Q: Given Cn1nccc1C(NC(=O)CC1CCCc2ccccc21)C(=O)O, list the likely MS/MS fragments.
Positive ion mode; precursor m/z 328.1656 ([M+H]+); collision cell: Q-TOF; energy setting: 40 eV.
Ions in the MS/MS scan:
83.0606|9 91.0544|4 95.0605|100 110.0714|5 123.0556|2 131.0860|55
CCS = 175.9
